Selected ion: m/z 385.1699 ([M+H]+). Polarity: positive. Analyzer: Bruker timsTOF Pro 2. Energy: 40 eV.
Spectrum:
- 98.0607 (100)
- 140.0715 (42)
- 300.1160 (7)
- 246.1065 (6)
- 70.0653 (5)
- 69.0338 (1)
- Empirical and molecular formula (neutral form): C20H24N4O2S
- Any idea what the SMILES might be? O=C1CCCN1CCC(=O)N1CCC(c2nc(-c3ccncc3)cs2)CC1
- Best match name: 1-(3-oxo-3-{4-[4-(pyridin-4-yl)-1,3-thiazol-2-yl]piperidin-1-yl}propyl)pyrrolidin-2-one
